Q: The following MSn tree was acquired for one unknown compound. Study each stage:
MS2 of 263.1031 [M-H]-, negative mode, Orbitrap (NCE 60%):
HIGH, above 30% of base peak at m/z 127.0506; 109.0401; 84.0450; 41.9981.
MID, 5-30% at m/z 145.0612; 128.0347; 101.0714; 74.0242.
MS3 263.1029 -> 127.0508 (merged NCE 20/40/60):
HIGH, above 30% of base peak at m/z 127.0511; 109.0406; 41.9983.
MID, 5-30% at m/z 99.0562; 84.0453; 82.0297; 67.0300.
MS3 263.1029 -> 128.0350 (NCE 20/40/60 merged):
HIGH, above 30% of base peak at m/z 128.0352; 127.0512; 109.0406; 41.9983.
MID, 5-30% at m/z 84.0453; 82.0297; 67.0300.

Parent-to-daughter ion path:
C13H15N2O4- -(C8H8O2)-> C5H7N2O2-
C13H15N2O4- -(C8H9NO)-> C5H6NO3-
{"formula": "C13H16N2O4", "name": "Phenylacetylglutamine", "smiles": "NC(=O)CCC(NC(=O)Cc1ccccc1)C(=O)O", "main_genus": "Homo"}
